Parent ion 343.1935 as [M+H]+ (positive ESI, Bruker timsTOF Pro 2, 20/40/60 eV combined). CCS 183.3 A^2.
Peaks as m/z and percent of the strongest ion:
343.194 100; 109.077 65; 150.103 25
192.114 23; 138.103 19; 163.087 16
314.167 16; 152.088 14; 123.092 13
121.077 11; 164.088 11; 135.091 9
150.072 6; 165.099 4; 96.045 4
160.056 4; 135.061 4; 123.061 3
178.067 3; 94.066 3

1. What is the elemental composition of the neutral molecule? C19H23FN4O
2. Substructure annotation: amide; secondary amine; benzene ring; pyrrolidine; pyrazole; aryl fluoride
3. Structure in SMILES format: C1NCC(C(=O)N2CCc3cc(F)ccc3C2)C1c1cnn(C)c1C
